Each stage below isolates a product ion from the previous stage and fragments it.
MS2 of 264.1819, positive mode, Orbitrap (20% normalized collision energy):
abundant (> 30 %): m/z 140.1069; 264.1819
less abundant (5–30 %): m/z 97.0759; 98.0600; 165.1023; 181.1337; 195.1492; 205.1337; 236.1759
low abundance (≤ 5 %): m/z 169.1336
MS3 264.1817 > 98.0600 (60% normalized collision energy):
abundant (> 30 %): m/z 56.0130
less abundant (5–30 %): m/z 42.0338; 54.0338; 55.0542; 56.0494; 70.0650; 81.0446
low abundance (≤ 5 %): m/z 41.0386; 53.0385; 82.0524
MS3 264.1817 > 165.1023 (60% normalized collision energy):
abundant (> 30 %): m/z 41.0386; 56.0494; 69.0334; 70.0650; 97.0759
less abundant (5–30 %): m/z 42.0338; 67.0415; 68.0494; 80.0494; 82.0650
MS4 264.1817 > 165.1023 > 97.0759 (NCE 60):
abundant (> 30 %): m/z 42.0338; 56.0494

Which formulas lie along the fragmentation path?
C13H22N5O+ -(C8H14N4)-> C5H8NO+
C13H22N5O+ -(C4H9N3)-> C9H13N2O+ -(C4H4O)-> C5H9N2+
- How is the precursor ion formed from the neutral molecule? [M+H]+
- What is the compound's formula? C13H21N5O
- Report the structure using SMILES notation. Cn1cc(CN2CCC(C(=O)N3CCCC3)C2)nn1
